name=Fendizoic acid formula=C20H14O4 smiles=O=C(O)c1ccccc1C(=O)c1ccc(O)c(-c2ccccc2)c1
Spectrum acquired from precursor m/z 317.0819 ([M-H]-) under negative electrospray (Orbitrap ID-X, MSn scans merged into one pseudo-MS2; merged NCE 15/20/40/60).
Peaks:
169.0656/1.00, 115.0553/0.18, 141.0709/0.11, 93.0345/0.08, 65.0395/0.04, 273.0912/0.02, 317.0806/0.02
